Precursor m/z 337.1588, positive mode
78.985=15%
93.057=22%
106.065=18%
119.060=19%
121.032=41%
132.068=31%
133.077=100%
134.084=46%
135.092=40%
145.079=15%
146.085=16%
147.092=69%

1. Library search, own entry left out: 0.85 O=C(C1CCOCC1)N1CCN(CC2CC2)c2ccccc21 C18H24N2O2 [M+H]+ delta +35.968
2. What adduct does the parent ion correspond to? [M+H]+
3. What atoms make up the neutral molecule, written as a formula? C17H24N2O3S
4. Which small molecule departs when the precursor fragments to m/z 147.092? C8H14O3S
5. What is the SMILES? CS(=O)(=O)CCCC(=O)N1CCN(CC2CC2)c2ccccc21
6. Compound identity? 1-[4-(cyclopropylmethyl)-1,2,3,4-tetrahydroquinoxalin-1-yl]-4-methanesulfonylbutan-1-one
7. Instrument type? Bruker timsTOF Pro 2
8. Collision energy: 60 eV
9. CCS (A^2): 172.2
